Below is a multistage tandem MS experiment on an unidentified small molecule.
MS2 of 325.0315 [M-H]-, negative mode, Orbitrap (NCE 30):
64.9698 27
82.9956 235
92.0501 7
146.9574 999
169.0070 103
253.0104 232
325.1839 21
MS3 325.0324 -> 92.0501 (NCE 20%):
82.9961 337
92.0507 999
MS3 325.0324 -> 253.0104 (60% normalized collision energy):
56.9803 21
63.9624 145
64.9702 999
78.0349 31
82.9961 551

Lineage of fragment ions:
C13H13N2O4S2- -(C7H7NO4S2)-> C6H6N-
C13H13N2O4S2- -(C3H4O2)-> C10H9N2O2S2-
1. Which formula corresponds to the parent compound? C13H14N2O4S2
2. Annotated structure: CC(C(=O)O)N(Cc1cccnc1)S(=O)(=O)c1ccsc1
